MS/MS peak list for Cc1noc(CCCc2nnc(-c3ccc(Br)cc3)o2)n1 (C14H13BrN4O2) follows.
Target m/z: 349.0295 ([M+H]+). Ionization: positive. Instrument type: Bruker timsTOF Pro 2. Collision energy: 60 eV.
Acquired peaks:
154.950 [100] 182.945 [42] 196.971 [30] 181.961 [27] 144.069 [21] 182.956 [15] 111.056 [13] 143.061 [7]
Collision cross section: 175.0
